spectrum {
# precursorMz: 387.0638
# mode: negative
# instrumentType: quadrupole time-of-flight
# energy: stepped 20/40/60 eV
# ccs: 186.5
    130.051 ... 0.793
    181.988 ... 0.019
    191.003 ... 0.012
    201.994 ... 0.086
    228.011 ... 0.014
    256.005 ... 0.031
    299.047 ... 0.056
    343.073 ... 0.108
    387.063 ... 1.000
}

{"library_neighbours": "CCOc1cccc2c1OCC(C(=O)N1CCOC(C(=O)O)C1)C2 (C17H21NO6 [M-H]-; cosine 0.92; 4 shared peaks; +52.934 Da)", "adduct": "[M-H]-", "formula": "C16H15F3N2O4S", "precursor_ion": "C16H14F3N2O4S-", "fragments": "343.073 C15H14F3N2O2S-; 256.005 C11H5F3NOS-; 201.994 C8H3F3NS-; 130.051 C5H8NO3-", "smiles": "O=C(O)C1CN(C(=O)CCc2nc3cc(C(F)(F)F)ccc3s2)CCO1"}
